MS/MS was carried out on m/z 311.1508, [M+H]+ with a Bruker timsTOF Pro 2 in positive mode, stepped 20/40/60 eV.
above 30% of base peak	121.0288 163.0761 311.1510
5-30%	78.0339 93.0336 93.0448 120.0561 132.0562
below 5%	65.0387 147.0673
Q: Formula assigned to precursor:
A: C17H19N4O2+
Q: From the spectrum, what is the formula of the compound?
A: C17H18N4O2
Q: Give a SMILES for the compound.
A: CCCOc1ccc(C(=O)NCc2nnc3ccccn23)cc1
Q: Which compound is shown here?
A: 4-propoxy-N-({[1,2,4]triazolo[4,3-a]pyridin-3-yl}methyl)benzamide
